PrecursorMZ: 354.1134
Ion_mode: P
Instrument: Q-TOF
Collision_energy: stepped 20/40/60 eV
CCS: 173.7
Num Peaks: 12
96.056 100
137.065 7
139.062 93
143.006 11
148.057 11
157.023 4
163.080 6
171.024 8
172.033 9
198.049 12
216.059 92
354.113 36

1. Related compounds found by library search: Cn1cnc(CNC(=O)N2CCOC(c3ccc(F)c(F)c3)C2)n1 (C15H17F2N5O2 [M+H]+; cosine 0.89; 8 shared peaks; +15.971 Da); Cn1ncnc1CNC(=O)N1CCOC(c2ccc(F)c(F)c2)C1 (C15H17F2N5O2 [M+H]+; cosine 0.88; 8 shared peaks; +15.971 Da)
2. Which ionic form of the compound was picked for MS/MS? [M+H]+
3. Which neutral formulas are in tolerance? C15H17ClFN5O2 (+1.8 ppm), C15H19F4NO2S (-3.2 ppm), C15H26Cl2NO2P (-4.8 ppm); 91 CHNOPSFCl formulas within 10 ppm
4. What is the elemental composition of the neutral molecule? C15H17ClFN5O2
5. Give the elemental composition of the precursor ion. C15H18ClFN5O2+
6. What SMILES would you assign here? Cn1cnc(CNC(=O)N2CCOC(c3ccc(F)c(Cl)c3)C2)n1
